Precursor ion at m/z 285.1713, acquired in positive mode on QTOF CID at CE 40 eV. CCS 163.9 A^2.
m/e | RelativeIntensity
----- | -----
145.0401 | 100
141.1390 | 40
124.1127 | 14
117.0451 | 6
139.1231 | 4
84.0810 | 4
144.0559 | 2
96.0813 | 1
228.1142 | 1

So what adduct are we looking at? [M+H]+. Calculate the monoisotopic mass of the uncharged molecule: 284.1637. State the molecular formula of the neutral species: C16H20N4O. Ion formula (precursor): C16H21N4O+. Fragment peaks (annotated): 145.0401 C8H5N2O+; 141.1390 C8H17N2+; 124.1127 C8H14N+. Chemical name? 3-methyl-2-{1H-pyrrolo[3,2-b]pyridine-3-carbonyl}-octahydropyrrolo[1,2-a]pyrazine. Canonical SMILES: CC1CN2CCCC2CN1C(=O)c1c[nH]c2cccnc12.
